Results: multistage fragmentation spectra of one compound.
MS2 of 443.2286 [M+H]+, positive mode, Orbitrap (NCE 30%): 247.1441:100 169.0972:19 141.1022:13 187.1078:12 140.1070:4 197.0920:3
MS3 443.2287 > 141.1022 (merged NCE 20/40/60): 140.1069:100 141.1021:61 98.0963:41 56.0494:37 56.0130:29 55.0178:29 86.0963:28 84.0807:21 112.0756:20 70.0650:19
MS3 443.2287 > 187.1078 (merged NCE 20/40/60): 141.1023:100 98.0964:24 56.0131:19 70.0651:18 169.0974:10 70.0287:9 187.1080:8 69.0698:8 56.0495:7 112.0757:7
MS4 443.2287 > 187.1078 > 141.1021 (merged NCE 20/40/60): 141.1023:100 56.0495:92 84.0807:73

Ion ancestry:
C23H31N4O5+ -(C16H18N2O4)-> C7H13N2O+
Question: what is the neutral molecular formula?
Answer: C23H30N4O5
Question: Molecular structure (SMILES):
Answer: CCC1(CC)NC(=O)N(CC(=O)N2CC(C(=O)N3CCCCC3)Oc3ccccc32)C1=O
